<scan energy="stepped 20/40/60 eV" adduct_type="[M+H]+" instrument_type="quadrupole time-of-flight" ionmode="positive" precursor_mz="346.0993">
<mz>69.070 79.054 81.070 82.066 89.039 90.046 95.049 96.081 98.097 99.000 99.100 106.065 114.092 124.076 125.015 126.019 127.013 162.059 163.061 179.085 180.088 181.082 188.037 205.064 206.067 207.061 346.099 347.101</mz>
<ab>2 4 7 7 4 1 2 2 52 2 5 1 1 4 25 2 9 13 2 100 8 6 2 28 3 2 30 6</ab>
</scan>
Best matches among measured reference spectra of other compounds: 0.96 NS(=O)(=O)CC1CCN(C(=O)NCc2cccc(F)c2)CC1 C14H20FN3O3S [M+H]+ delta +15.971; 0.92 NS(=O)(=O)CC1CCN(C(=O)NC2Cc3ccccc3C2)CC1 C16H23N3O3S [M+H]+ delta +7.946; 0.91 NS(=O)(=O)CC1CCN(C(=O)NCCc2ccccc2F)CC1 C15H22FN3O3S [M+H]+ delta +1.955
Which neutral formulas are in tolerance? C13H17F5NO2P (+0.9 ppm), C14H20ClN3O3S (+1.8 ppm), C19H17ClFNO2 (-3.4 ppm), C15H18F2NO4P (-6.2 ppm); 90 CHNOPSFCl formulas within 10 ppm
So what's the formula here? C14H20ClN3O3S
Product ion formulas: 205.064 C7H13N2O3S+; 125.015 C7H6Cl+; 98.097 C6H12N+
Are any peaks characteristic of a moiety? 125.015 = chlorobenzyl
From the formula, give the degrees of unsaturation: 6
SMILES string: NS(=O)(=O)CC1CCN(C(=O)NCc2cccc(Cl)c2)CC1
